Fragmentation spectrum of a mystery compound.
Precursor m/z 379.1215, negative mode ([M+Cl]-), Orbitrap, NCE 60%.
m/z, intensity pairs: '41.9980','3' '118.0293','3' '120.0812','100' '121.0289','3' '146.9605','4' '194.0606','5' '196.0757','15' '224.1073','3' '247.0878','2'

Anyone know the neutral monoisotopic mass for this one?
344.1525
Label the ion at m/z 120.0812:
C8H10N-
Neutral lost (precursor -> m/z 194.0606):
C9H12ClNO
Characteristic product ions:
41.9980 = cyanate
Q: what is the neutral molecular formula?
C22H20N2O2
IHD?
14
Annotated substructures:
amide, benzene ring
Write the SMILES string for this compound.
Cc1cccc(C)c1NC(=O)c1ccccc1NC(=O)c1ccccc1
